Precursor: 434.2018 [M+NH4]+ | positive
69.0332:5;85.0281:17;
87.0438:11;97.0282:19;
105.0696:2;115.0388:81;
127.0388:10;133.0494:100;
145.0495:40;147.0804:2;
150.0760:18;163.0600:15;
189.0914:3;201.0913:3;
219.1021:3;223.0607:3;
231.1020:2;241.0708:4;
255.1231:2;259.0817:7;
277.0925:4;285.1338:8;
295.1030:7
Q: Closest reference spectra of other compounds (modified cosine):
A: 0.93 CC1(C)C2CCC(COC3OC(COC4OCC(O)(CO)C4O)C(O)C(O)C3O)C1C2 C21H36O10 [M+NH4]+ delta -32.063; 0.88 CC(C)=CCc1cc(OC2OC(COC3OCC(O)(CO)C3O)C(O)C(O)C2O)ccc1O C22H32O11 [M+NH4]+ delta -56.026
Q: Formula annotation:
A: C19H28O10
Q: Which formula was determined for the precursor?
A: C19H32NO10+
Q: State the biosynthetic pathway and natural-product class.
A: Shikimates and Phenylpropanoids; Phenylethanoids (C6-C2)
Q: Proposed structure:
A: OCC1(O)COC(OCC2OC(OCCc3ccccc3)C(O)C(O)C2O)C1O
Q: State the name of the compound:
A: Icariside D1
Q: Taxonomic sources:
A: Atractylodes lancea, Atractylodes japonica, Helichrysum arenarium
Q: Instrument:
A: Orbitrap ID-X
Q: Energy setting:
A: NCE 20
